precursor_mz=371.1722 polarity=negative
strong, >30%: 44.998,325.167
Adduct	[M+HCOO]-
Formula	C18H22N4O2
Fragments	325.167 C18H21N4O2-
Smiles	c1cccc(C2NC(=O)CCC2NC(=O)c2cn(C)nc2CC)c1
Instrument	Orbitrap ID-X
Collision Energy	NCE 15
